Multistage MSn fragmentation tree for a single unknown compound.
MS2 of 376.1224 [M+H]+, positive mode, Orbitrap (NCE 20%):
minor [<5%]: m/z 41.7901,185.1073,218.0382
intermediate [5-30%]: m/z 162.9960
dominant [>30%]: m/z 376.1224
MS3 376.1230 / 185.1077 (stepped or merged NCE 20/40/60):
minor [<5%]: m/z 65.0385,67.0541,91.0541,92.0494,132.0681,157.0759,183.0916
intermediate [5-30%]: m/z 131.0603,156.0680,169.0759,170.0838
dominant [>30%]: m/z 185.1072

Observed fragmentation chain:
C20H18N5OS+, minus C8H5N3OS gives C12H13N2+
1. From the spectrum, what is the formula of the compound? C20H17N5OS
2. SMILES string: c1cccc2nc(C3CC3)n(C3CN(C(=O)c4ccc5nsnc5c4)C3)c12
